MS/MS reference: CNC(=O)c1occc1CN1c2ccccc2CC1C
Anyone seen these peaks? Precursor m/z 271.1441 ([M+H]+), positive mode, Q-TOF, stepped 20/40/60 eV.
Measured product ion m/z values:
**Large, over 30%** 109.0289 [C6H5O2+], 118.0658 [C8H8N+], 138.0557 [C7H8NO2+], 240.1030 [C15H14NO2+], 271.1448 [C16H19N2O2+]
**Medium, 5 to 30%** 91.0546 [C7H7+], 117.0579 [C8H7N+], 132.0816 [C9H10N+], 133.0891 [C9H11N+], 146.0972 [C10H12N+], 212.1082 [C14H14NO+], 214.1237 [C14H16NO+]
